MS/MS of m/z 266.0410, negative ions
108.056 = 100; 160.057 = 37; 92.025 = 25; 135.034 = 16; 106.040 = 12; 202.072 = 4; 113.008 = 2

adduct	[M-H]-
formula	C11H10FN3O2S
fragments	108.056 C5H6N3-; 106.040 C5H4N3-; 92.025 C4H2N3-
smiles	Cc1ccnc(NS(=O)(=O)c2cccc(F)c2)n1
name	3-fluoro-N-(4-methylpyrimidin-2-yl)benzene-1-sulfonamide
instrument	Bruker timsTOF Pro 2
collision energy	40 eV
ccs	153.9
